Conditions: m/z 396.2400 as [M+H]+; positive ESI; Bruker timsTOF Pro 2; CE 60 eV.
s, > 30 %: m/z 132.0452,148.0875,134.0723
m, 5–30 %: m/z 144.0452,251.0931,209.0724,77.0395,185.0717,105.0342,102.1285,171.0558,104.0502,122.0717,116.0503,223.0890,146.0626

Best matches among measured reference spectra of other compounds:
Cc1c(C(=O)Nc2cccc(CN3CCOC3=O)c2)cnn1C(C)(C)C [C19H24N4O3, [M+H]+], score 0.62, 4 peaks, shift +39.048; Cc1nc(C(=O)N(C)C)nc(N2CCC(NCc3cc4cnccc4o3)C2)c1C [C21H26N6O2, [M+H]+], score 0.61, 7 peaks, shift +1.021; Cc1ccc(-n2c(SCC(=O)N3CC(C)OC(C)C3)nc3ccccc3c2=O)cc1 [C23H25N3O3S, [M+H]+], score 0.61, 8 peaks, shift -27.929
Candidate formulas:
C17H32F3N5S (-0.8 ppm), C22H29N5O2 (+1.5 ppm), C18H37NO6S (-3.6 ppm), C19H33N5O2S (-7.0 ppm), C17H27F2N9 (-7.7 ppm); 36 CHNOPSFCl formulas within 10 ppm
Determine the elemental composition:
C22H29N5O2
Which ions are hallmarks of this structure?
105.0342 = benzoyl; 77.0395 = phenyl
Output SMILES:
c1nn(C)c(C)c1-c1cc(CNc2ccccc2C(=O)N(CCC)C(C)C)on1
